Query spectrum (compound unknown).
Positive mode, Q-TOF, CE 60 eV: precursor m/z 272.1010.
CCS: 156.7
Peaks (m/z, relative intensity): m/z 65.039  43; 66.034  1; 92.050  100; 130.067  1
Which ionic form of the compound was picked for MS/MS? [M+H]+. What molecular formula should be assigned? C12H12F3N3O. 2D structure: OCCc1cn(Cc2ccccn2)nc1C(F)(F)F.
